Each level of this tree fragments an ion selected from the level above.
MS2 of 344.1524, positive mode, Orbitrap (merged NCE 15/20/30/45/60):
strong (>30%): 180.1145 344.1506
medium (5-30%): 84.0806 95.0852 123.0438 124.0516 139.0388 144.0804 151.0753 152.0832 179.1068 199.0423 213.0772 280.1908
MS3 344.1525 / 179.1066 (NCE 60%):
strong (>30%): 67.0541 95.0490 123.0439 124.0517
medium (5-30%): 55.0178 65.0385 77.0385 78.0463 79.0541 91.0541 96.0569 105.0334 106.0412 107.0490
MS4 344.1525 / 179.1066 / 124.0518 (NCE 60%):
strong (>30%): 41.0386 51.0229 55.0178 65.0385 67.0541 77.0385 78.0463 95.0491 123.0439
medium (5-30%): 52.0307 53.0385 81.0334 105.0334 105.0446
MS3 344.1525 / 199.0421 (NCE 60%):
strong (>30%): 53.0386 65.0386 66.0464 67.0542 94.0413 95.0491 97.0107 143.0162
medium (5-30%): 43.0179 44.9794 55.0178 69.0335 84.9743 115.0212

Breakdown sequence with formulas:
C16H26NO5S+, minus C5H11NO3S gives C11H15O2+
C16H26NO5S+, minus C7H15NO2 gives C9H11O3S+
Ion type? [M+H]+
Composition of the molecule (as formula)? C16H25NO5S
Predicted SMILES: CCOc1cc(S(=O)(=O)NCC2CCCO2)c(OCC)cc1C
